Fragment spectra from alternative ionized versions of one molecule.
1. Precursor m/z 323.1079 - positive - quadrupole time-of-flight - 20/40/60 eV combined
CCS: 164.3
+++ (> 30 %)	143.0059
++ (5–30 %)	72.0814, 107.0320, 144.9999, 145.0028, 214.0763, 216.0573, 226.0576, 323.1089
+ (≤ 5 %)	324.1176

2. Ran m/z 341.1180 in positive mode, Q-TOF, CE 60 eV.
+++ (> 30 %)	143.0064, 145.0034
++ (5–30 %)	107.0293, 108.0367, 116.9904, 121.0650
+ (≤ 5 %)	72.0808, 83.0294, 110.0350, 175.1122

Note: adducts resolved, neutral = 340.1112 from 323.1079 as [M+H-H2O]+; 340.1107 from 341.1180 as [M+H]+.
{"formula": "C15H18ClFN4O2", "fragments": "from the [M+H]+ precursor, 143.0064 C7H5ClF+, 108.0367 C7H5F+, 107.0293 C7H4F+", "smiles": "CC(C)(O)CNC(=O)Nc1ccnn1Cc1ccc(Cl)c(F)c1"}
